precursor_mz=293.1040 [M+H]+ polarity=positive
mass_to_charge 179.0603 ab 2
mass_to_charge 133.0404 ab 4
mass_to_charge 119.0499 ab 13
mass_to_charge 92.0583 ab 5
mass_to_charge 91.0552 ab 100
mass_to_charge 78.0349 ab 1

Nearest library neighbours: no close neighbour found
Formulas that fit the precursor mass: C16H12N4O2 (+2.4 ppm), C13H16ClF3N2 (+4.5 ppm), C11H13ClN8 (+5.3 ppm), C6H18F2N6OS2 (+5.4 ppm), C10H17ClN4O4 (+9.9 ppm); 41 CHNOPSFCl formulas within 10 ppm
Proposed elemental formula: C16H12N4O2
Annotate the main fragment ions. 133.0404 C7H5N2O+; 91.0552 C7H7+
Q: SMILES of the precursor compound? Cc1cccc(-c2nnc(-c3cnc4onc(C)c4c3)o2)c1
Instrument: Bruker timsTOF Pro 2
Energy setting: 60 eV
Collision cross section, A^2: 172.8
